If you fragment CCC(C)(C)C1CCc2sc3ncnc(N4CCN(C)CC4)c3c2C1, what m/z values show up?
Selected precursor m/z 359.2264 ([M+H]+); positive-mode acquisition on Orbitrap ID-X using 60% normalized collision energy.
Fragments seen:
42.034 3
58.065 5
82.065 3
84.081 10
204.059 52
205.067 5
216.059 12
218.075 3
230.075 40
231.082 26
232.090 7
258.106 3
302.168 100
328.184 3
